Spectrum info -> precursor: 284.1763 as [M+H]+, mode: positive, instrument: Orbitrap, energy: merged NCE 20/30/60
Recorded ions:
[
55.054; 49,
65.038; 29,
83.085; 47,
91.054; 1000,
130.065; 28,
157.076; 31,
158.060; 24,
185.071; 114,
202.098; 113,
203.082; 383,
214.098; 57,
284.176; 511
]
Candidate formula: C17H21N3O
In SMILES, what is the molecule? CC1(C)CCCN1C(=O)c1ccn(Cc2ccccc2)n1
